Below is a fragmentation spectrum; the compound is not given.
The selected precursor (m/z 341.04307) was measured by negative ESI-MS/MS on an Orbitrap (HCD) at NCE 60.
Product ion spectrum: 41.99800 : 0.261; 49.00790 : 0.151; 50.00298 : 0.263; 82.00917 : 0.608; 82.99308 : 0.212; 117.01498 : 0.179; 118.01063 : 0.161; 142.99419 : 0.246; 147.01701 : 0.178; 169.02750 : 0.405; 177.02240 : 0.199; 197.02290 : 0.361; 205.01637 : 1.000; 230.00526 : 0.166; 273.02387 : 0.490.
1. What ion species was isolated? [M-H]-
2. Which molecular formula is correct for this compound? C11H11ClF4N4O2
3. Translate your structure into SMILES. Cc1c(Cl)c(C(=O)N2N=C(C(F)F)CC2(O)C(F)F)nn1C
